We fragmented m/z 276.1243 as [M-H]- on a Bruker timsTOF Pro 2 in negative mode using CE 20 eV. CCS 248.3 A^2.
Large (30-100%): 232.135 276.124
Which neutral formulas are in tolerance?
C15H19NO4 (+0.6 ppm), C8H16FN7O3 (+6.2 ppm), C13H16FN5O (-8.3 ppm), C13H18F3NO2 (+9.4 ppm); 15 CHNOPSFCl formulas within 10 ppm
Q: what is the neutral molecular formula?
C15H19NO4
Can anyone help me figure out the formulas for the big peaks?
232.135 C14H18NO2-
Losses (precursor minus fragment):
CO2 (carbon dioxide) to 232.135
Compound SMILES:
Cc1ccc(C(=O)N2C(C(=O)O)CC3CCCCC32)o1
